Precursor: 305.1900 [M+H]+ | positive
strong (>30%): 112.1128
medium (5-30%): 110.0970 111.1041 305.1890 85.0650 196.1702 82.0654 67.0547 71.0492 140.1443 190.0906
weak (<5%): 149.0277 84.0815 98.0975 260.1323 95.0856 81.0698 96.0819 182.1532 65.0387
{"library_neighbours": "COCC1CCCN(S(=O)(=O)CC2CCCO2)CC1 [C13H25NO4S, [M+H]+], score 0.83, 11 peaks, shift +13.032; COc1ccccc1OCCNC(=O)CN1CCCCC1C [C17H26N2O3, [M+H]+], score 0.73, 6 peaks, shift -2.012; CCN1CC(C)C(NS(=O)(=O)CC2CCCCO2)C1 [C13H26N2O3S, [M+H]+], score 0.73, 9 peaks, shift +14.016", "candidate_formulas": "C14H28N2O3S (+2.2 ppm), C9H23F3N6O2 (-2.4 ppm), C19H25FO2 (-3.7 ppm), C16H29ClO3 (+7.2 ppm), C14H25FN2O4 (+9.5 ppm); 14 CHNOPSFCl formulas within 10 ppm", "formula": "C14H28N2O3S", "diagnostic_ions": "84.0815 = tetrahydropyridinium (piperidine type)", "name": "dimethyl(2-{1-[(oxolan-2-yl)methanesulfonyl]piperidin-4-yl}ethyl)amine", "smiles": "CN(C)CCC1CCN(S(=O)(=O)CC2CCCO2)CC1", "instrument": "Bruker timsTOF Pro 2", "collision_energy": "40 eV", "ccs": "167.0"}
